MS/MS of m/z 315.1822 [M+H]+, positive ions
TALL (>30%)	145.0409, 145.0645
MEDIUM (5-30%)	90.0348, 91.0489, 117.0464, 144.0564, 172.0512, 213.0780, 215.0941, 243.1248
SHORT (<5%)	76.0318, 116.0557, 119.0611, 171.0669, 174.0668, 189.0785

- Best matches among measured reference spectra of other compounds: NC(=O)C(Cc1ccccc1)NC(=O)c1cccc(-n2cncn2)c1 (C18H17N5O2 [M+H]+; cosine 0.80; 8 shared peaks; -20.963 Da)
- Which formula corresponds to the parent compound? C17H22N4O2
- SMILES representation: COC1(C)CC(NC(=O)c2cccc(-n3cncn3)c2)C1(C)C
- Instrument: Bruker timsTOF Pro 2
- Which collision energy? 60 eV
- Collision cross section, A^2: 192.9
